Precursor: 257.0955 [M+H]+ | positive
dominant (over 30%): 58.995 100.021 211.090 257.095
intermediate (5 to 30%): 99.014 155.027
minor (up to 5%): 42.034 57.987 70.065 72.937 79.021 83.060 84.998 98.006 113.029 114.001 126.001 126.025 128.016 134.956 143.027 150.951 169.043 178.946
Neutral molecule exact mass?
256.0882
Assigned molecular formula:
C11H16N2O3S
Which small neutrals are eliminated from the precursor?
CH2O2 (formic acid (or H2O + CO)) to 211.090
What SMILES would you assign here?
Cc1ncc(C(=O)NC(CC(C)C)C(=O)O)s1
Instrument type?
Orbitrap ID-X, MSn scans merged into one pseudo-MS2
CE:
stepped or merged NCE 15/20/40/60
